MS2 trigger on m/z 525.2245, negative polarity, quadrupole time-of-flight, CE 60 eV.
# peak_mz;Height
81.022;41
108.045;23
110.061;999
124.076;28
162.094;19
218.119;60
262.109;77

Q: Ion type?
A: [2M-H]-
Q: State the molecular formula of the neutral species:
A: C14H17NO4
Q: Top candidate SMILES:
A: OC(=O)c1cc(CNC(=O)C2CC=CCC2)oc1C
